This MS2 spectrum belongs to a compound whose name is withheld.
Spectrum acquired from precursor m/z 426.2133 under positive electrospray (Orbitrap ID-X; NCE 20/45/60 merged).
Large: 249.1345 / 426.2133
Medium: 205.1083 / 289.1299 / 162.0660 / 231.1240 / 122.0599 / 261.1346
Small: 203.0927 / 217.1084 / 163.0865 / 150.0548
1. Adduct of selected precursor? [M+H]+
2. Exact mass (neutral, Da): 425.2063
3. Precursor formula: C22H28N5O4+
4. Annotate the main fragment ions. 289.1299 C14H17N4O3+, 249.1345 C12H17N4O2+, 231.1240 C12H15N4O+, 205.1083 C10H13N4O+, 162.0660 C8H8N3O+
5. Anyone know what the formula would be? C22H27N5O4
6. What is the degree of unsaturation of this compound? 12
7. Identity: 2-[5,6-DIMETHYL-2-(MORPHOLIN-4-YL)-4-OXO-3H,4H,5H-PYRROLO[3,2-D]PYRIMIDIN-3-YL]-N-(4-ETHOXYPHENYL)ACETAMIDE
8. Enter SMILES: CCOc1ccc(NC(=O)Cn2c(N3CCOCC3)nc3cc(C)n(C)c3c2=O)cc1
